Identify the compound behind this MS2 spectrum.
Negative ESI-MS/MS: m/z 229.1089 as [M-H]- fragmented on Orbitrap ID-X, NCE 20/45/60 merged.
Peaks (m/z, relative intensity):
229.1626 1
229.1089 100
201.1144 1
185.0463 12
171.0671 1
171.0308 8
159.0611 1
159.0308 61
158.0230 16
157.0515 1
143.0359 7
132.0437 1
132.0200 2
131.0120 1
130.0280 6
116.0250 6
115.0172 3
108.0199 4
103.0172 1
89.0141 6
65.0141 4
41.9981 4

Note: [M-H]- assumed; M = 229.1089 + 1.0073 = 230.1162 Da.
The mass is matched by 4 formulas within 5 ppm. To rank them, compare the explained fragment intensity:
C12H14N4O -2.5 ppm, 100%
C7H14F4N4 +3.1 ppm, 9%
C12H22S2 -0.5 ppm, 0%
C11H18O5 +3.3 ppm, 0%
Assigning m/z 41.9981 as CNO- works for C12H14N4O; the same peak has no subformula in C7H14F4N4.
With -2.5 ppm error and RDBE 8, C12H14N4O fits the fragments better than the alternatives.
Observed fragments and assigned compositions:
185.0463 C9H5N4O-, loss of C3H8
171.0308 C8H3N4O-, loss of C4H10
159.0308 C7H3N4O-, loss of C5H10
158.0230 C7H2N4O-, loss of C5H11
143.0359 C7H3N4-, loss of C5H10O
Rough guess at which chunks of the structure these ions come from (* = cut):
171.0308 *C(*)n1c(=O)[nH]c2ncc(C#C)nc21
159.0308 *n1c(=O)[nH]c2ncc(C#C)nc21
158.0230 *n1c(=O)[nH]c2ncc(C#C)nc21
The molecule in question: Tirasemtiv (C12H14N4O), SMILES C#Cc1cnc2[nH]c(=O)n(C(CC)CC)c2n1.
